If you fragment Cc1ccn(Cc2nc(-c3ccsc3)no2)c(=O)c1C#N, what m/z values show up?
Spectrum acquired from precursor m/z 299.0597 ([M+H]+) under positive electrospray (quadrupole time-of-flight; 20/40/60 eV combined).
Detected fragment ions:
- BIG PEAKS: 175.051 [C9H7N2O2+] 147.056 [C8H7N2O+] 119.061 [C7H7N2+]
- MID-SIZE PEAKS: 117.045 [C7H5N2+] 92.050 [C6H6N+] 90.034 [C6H4N+]
- SMALL PEAKS: 105.045 [C6H5N2+] 80.050 [C5H6N+]
Ion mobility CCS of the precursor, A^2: 169.0
